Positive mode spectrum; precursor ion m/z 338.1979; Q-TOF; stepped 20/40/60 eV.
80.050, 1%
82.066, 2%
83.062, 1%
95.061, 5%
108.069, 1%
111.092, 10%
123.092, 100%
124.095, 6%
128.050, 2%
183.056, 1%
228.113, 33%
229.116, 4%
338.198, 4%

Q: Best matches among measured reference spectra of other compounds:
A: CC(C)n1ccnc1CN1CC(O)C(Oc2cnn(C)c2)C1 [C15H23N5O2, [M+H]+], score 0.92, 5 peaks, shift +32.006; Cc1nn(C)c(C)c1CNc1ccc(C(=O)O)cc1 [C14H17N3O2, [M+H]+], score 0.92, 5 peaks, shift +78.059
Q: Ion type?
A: [M+H]+
Q: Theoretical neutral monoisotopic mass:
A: 337.1903
Q: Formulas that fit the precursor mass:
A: C16H32FNOS2 (-0.9 ppm), C19H23N5O (+1.1 ppm), C19H31NS2 (+2.5 ppm), C16H27N5OS (-8.9 ppm), C17H33Cl2NO (-9.8 ppm); 24 CHNOPSFCl formulas within 10 ppm
Q: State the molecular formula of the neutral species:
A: C19H23N5O
Q: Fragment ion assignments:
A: 228.113 C13H14N3O+, 123.092 C7H11N2+, 111.092 C6H11N2+, 95.061 C5H7N2+
Q: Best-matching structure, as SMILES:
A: CCNC(=O)c1cc(NCc2cn(C)nc2CC)nc2ccccc12
